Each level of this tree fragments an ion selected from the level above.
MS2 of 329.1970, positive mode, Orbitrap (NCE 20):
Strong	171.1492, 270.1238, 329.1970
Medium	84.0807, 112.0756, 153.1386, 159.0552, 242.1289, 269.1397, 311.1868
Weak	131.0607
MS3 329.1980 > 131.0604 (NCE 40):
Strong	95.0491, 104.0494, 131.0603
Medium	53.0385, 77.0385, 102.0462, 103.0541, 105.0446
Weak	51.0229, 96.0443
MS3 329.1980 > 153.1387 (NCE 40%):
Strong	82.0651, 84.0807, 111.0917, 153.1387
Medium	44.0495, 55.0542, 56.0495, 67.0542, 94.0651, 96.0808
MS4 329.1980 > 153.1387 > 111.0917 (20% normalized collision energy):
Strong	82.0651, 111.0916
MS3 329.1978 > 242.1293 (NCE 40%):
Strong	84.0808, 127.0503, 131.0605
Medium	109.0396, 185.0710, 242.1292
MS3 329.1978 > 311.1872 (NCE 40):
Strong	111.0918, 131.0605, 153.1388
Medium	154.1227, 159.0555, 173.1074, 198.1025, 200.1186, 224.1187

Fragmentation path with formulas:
C18H25N4O2+ -(C10H18N2O2)-> C8H7N2+
C18H25N4O2+ -(C9H8N2O2)-> C9H17N2+ -(C3H6)-> C6H11N2+
C18H25N4O2+ -(C4H9NO)-> C14H16N3O+
C18H25N4O2+ -(H2O)-> C18H23N4O+
Q: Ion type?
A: [M+H]+
Q: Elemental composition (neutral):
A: C18H24N4O2
Q: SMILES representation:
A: CCCNC(=O)C1CCCN(C(=O)Cc2ccc3cn[nH]c3c2)C1
